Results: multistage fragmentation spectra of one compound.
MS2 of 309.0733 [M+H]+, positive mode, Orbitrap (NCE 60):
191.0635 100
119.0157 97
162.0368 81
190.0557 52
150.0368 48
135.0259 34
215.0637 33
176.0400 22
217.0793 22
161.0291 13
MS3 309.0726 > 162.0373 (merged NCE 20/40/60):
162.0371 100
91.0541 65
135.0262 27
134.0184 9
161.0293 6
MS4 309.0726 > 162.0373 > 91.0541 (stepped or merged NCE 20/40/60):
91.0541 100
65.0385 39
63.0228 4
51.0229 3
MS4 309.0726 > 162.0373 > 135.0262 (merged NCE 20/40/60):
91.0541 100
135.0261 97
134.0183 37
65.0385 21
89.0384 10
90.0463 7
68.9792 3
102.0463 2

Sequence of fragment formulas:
C14H17N2O2S2+ -(C5H9NO2S)-> C9H8NS+ -(CHN)-> C8H7S+
Give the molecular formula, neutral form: C14H16N2O2S2. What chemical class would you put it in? Organic nitrogen compounds > Organonitrogen compounds > Amines. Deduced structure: CN(c1nc(-c2ccccc2)cs1)C1CCS(=O)(=O)C1. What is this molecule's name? 3-[methyl(4-phenyl(1,3-thiazol-2-yl))amino]thiolane-1,1-dione.
